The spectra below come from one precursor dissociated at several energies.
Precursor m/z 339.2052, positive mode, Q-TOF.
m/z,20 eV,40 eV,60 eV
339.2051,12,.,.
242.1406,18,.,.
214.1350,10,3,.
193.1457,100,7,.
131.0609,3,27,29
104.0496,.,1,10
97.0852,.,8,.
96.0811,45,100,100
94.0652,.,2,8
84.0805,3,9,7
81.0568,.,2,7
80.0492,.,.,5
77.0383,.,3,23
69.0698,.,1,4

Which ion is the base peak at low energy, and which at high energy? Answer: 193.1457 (C10H17N4+) and 96.0811 (C6H10N+), respectively.
Q: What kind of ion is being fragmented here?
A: [M+H]+
Q: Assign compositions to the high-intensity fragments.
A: 242.1406 C13H16N5+, 193.1457 C10H17N4+, 131.0609 C8H7N2+, 96.0811 C6H10N+, 77.0383 C6H5+
Q: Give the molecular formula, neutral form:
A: C17H22N8
Q: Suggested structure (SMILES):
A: Cc1nc(C)n(CC2CCCN2Cc2nnnn2-c2ccccc2)n1
